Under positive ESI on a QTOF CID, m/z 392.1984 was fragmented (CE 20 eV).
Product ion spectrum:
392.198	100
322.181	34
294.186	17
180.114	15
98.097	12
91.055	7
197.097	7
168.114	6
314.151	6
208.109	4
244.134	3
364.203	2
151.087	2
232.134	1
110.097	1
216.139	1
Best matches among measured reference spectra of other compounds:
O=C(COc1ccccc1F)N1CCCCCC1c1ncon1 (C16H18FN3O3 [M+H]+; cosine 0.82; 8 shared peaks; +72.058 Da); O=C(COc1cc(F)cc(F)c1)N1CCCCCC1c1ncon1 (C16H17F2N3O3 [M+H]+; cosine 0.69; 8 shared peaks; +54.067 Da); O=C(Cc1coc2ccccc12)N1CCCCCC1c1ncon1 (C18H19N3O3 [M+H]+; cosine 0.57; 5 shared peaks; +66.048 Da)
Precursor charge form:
[M+H]+
What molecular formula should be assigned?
C23H25N3O3
SMILES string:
C(c1ccccc1)c1ccccc1OCC(=O)N1CCCCCC1c1ncon1
